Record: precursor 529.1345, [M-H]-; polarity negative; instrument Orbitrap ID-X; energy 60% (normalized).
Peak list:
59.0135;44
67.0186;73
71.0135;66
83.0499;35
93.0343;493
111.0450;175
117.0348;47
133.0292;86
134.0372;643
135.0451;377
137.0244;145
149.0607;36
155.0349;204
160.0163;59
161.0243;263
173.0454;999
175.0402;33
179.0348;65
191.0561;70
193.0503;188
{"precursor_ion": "C26H25O12-", "diagnostic_ions": "191.0561 = quinate", "formula": "C26H26O12", "class": "Organic oxygen compounds > Organooxygen compounds > Alcohols and polyols", "groups": "carboxylic acid, ester, phenol, alcohol, methoxy, benzene ring", "smiles": "COc1ccc(C=CC(=O)OC2C(O)CC(O)(C(=O)O)CC2OC(=O)C=Cc2ccc(O)c(O)c2)cc1O"}
